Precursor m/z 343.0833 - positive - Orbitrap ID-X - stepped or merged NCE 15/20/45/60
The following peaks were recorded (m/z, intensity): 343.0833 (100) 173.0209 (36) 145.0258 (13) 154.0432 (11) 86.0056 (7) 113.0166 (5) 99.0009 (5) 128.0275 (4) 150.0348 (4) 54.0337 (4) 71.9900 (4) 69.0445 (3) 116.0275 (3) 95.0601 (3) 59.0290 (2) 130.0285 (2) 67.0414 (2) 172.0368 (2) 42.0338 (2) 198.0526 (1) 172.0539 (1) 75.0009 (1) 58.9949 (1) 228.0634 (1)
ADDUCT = [M+H]+
FORMULA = C14H13F3N4OS
NAME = N-[1-(5-Methyl-1,3,4-thiadiazol-2-yl)azetidin-3-yl]-2-(trifluoromethyl)benzamide
SMILES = Cc1nnc(N2CC(NC(=O)c3ccccc3C(F)(F)F)C2)s1
